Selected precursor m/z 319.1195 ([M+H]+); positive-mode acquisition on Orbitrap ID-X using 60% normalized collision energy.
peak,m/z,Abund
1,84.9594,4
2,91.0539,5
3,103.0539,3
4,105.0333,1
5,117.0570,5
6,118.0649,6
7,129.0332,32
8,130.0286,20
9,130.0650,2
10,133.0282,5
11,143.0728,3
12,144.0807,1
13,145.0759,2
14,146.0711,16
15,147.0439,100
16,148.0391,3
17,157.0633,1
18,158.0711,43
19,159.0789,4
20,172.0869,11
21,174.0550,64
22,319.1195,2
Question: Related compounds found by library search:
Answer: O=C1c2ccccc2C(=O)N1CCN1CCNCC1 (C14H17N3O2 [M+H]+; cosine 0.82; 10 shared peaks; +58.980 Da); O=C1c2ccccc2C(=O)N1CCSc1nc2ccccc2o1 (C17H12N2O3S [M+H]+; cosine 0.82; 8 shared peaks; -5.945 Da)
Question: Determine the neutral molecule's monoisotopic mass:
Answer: 318.1117
Question: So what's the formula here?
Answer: C18H14N4O2
Question: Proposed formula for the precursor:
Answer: C18H15N4O2+
Question: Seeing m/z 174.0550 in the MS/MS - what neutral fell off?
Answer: C8H7N3
Question: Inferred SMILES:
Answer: C1(=O)c2ccccc2C(=O)N1CCn1ccc(-c2cccnc2)n1
Question: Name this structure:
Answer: 2-{2-[3-(pyridin-3-yl)-1H-pyrazol-1-yl]ethyl}-2,3-dihydro-1H-isoindole-1,3-dione
